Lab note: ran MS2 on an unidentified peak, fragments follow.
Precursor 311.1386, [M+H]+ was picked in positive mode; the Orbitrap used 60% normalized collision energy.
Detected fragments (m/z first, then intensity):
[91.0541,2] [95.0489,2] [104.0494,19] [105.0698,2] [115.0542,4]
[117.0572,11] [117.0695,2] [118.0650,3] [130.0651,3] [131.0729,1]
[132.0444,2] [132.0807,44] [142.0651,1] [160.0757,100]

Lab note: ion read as [M+H]+, so M = 311.1386 - 1.0073 = 310.1313 Da.
20 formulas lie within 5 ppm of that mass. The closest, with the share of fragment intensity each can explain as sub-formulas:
C18H18N2O3 -1.4 ppm, 100%
C13H19ClN6O +1.4 ppm, 100%
C12H19N6O2P +2.0 ppm, 100%
Equal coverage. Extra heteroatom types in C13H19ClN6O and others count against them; C18H18N2O3 stands (-1.4 ppm, RDBE 11).
Subformula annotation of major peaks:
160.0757 C10H10NO+, loss of C8H9NO2
132.0807 C9H10N+, loss of C9H9NO3
130.0651 C9H8N+, loss of C9H11NO3
118.0650 C8H8N+, loss of C10H11NO3
117.0572 C8H7N+, loss of C10H12NO3
115.0542 C9H7+, loss of C9H12N2O3
104.0494 C7H6N+, loss of C11H13NO3
Interpreted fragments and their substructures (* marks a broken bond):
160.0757 *C1CC(=O)N(c2ccccc2)C1
104.0494 *CN(*)c1ccccc1
So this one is N-(5-oxo-1-phenylpyrrolidin-3-yl)-2-phenoxyacetamide, C18H18N2O3, with SMILES O=C(COc1ccccc1)NC1CC(=O)N(c2ccccc2)C1.
